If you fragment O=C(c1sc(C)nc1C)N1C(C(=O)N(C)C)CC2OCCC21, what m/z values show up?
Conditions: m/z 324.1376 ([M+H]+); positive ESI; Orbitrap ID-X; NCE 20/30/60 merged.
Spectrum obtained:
over 30%: 112.0213 [C5H6NS+],140.0164 [C6H6NOS+],251.0852 [C12H15N2O2S+] | 5 to 30%: 70.9948,72.0441 [C3H6NO+],324.1381 [C15H22N3O3S+] | up to 5%: 112.0755 [C6H10NO+],114.0370 [C5H8NS+]
